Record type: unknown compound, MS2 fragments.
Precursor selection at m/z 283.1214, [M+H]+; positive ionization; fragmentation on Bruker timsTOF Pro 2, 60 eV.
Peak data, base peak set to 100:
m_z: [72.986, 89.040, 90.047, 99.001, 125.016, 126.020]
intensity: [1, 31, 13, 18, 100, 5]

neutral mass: 282.1135
precursor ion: C14H20ClN2O2+
fragments: 125.016 C7H6Cl+, 90.047 C7H6+, 89.040 C7H5+
diagnostic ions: 125.016 = chlorobenzyl
formula: C14H19ClN2O2
rdbe: 6
groups: amide, secondary amine, benzene ring, piperazine, aryl chloride
smiles: CC1CNCCN1C(=O)COCc1ccccc1Cl
